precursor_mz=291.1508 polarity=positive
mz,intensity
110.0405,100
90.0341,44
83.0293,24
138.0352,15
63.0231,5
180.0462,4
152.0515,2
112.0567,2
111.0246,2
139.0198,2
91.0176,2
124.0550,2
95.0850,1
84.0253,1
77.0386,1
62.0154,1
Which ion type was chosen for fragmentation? [M+H-CH3OH]+
Anyone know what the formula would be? C17H23FN2O3
Identify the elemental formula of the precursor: C16H20FN2O2+
What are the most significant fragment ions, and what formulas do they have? 180.0462 C9H7FNO2+; 138.0352 C7H5FNO+; 110.0405 C6H5FN+; 90.0341 C6H4N+
SMILES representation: COC1(C)CC(NC(=O)c2ccc(F)c(NC(C)=O)c2)C1(C)C
MS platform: Bruker timsTOF Pro 2
Energy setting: 60 eV
Collision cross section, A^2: 169.2
